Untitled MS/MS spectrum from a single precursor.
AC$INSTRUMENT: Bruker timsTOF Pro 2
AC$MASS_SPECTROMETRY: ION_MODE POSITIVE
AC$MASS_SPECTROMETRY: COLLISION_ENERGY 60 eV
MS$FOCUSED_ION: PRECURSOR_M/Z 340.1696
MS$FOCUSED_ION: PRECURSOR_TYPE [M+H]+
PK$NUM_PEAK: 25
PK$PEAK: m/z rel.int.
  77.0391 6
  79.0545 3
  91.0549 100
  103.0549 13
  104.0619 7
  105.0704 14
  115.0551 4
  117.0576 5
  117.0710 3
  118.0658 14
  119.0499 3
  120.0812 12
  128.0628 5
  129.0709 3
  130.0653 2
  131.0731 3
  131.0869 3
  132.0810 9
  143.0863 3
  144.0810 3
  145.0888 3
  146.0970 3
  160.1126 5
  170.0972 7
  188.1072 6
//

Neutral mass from [M+H]+: 340.1696 - 1.0073 = 339.1623 Da.
Formula: C16H25N3O3S, +1.9 ppm, RDBE 6 (one of 42 candidates at 10 ppm).
Formulas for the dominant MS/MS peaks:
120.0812 C8H10N+, loss of C8H16N2O3S
118.0658 C8H8N+, loss of C8H18N2O3S
105.0704 C8H9+, loss of C8H17N3O3S
103.0549 C8H7+, loss of C8H19N3O3S
91.0549 C7H7+, loss of C9H19N3O3S; benzyl/tropylium
Structural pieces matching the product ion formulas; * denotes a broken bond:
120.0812 *Cc1ccc(CN*)cc1
118.0658 *Cc1ccc(CN*)cc1
105.0704 *Cc1ccc(C*)cc1
103.0549 *Cc1ccc(C*)cc1
Conclusion: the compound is O=S(=O)(NCc1ccc(CN2CCCC2=O)cc1)N(C)C(C)C, formula C16H25N3O3S.
